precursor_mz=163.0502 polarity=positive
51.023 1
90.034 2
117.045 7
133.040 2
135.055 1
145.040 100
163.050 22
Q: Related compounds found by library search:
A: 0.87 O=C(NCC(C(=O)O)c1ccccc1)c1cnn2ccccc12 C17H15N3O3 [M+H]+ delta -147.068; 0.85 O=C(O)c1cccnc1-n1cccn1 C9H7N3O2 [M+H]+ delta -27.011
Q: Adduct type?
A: [M+H]+
Q: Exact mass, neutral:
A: 162.0429
Q: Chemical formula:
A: C8H6N2O2
Q: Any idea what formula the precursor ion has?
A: C8H7N2O2+
Q: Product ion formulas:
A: 145.040 C8H5N2O+, 117.045 C7H5N2+
Q: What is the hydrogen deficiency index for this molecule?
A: 7
Q: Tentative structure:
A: O=C(O)c1ccc2cccnn12
Q: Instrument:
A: Orbitrap ID-X
Q: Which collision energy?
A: NCE 30%
